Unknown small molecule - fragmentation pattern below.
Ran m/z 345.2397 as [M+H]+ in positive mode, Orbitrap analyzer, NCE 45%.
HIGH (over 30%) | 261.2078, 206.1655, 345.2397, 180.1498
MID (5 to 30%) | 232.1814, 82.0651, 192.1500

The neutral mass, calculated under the [M+H]+ assumption, is 345.2397 - 1.0073 = 344.2324 Da.
Got 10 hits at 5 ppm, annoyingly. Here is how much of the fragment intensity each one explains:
C18H28N6O -0.1 ppm, 100%
C20H31F3O -0.8 ppm, 43%
C15H29FN6O2 -3.4 ppm, 54%
C17H32N2O5 +3.8 ppm, 41%
C16H33N4O2P -4.9 ppm, 54%
Looks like C18H28N6O is the answer: fragments fit, -0.1 ppm, RDBE 8.
Going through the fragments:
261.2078 C15H25N4+, loss of C3H4N2O
232.1814 C14H22N3+, loss of C4H7N3O
206.1655 C12H20N3+, loss of C6H9N3O
192.1500 C11H18N3+, loss of C7H11N3O
180.1498 C10H18N3+, loss of C8H11N3O
82.0651 C5H8N+, loss of C13H21N5O
All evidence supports C18H28N6O with the connectivity CCc1cc(N2CCN(Cc3nnc(C)o3)CC2)nc(C(C)(C)C)n1.
